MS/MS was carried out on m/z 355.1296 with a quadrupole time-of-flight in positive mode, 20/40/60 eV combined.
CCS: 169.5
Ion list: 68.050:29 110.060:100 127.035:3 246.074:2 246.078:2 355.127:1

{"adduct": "[M+H]+", "neutral_mass": "354.1214", "formula": "C17H20F2N2O2S", "rdbe": "8", "smiles": "Cc1noc(C)c1CSCC(=O)NCC(C)c1ccc(F)c(F)c1", "name": "N-[2-(3,4-difluorophenyl)propyl]-2-{[(3,5-dimethyl-1,2-oxazol-4-yl)methyl]sulfanyl}acetamide"}
